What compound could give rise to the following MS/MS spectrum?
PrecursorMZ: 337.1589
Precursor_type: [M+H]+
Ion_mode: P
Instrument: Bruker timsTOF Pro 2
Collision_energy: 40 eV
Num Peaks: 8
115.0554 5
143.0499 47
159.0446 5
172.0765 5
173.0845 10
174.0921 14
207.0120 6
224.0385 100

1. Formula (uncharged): C17H24N2O3S
2. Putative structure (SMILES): N1(C(=O)c2cc3c(c(S(N)(=O)=O)c2)CCC3)CC(C)(C)C1(C)C
